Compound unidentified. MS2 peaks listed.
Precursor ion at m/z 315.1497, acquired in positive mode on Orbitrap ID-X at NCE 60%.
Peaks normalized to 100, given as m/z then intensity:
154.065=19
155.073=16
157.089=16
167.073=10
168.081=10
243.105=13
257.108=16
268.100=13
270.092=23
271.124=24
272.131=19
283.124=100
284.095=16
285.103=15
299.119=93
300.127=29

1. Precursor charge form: [M+H]+
2. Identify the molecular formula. C21H18N2O
3. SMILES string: CN(C)c1ccc(C=C2C(=O)Nc3ccccc32)c2ccccc12
4. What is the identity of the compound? MAZ51
